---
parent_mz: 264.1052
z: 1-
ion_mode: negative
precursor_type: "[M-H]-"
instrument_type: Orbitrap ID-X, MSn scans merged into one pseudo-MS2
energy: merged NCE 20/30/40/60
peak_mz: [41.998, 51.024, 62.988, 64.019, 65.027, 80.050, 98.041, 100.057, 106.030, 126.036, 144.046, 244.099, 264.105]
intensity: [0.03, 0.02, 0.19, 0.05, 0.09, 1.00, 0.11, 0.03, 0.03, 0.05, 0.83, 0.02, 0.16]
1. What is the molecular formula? C11H17F2NO4
2. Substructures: carboxylic acid; carbamate; piperidine
3. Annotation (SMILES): CC(C)(C)OC(=O)N1CCC(F)(F)C(C(=O)O)C1
